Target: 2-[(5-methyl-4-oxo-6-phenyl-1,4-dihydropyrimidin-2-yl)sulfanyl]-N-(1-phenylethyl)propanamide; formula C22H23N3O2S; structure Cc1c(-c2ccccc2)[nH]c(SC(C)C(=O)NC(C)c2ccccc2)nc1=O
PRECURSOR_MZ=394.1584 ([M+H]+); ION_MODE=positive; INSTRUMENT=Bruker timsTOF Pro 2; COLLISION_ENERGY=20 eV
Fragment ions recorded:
strong (>30%): 273.0696
medium (5-30%): 105.0706 275.0675 394.1590
weak (<5%): 122.0973 245.0749 290.0957
Ion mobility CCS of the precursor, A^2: 195.3
